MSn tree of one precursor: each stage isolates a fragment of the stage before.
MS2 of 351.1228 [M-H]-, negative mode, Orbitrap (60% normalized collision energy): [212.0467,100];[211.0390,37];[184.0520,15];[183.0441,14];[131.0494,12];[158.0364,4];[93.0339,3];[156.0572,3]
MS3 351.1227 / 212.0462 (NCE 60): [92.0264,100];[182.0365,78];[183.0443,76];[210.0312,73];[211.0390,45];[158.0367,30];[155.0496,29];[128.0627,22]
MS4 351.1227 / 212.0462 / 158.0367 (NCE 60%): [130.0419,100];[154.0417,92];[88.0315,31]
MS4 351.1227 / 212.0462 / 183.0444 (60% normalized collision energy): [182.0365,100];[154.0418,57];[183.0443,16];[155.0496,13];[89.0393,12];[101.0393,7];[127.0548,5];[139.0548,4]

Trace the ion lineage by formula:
C21H19O5-, minus C8H11O2 gives C13H8O3-, minus C3H2O gives C10H6O2-
C21H19O5-, minus C8H11O2 gives C13H8O3-, minus CHO gives C12H7O2-
Question: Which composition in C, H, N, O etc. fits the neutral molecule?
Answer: C21H20O5
Question: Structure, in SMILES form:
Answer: C#CCOc1ccc(C(=O)c2ccc(OCCCCC(=O)O)cc2)cc1
